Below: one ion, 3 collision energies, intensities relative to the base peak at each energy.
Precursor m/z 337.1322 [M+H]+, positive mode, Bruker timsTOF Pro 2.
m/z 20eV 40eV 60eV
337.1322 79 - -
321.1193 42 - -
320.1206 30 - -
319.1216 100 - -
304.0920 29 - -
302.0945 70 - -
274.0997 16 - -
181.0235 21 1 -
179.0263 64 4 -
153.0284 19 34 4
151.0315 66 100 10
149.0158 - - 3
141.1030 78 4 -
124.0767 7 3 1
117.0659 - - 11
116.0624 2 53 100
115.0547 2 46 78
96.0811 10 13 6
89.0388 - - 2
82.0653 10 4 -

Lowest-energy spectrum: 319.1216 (C17H20ClN2O2+) on top. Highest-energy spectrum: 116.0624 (C9H8+) on top.
formula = C17H21ClN2O3
name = 2-{1-[1-(3-chlorophenyl)cyclopropanecarbonyl]-3-hydroxypiperidin-3-yl}acetamide
smiles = NC(=O)CC1(O)CCCN(C(=O)C2(c3cccc(Cl)c3)CC2)C1
